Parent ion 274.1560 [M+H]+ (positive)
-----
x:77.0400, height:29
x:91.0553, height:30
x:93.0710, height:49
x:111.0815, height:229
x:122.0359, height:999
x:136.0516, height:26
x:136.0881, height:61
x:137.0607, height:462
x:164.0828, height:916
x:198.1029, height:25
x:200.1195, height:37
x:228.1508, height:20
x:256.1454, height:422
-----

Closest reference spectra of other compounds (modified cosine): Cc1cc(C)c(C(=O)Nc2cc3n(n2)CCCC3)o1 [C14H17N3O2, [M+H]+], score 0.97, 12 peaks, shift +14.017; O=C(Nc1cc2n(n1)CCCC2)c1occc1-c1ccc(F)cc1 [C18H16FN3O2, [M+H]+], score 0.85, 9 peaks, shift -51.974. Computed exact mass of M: 273.1477. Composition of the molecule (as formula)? C15H19N3O2. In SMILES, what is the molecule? n1c(NC(=O)c2oc(CC)cc2C)cc2n1CCCC2. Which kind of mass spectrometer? Bruker timsTOF Pro 2. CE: 40 eV. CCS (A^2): 168.9.
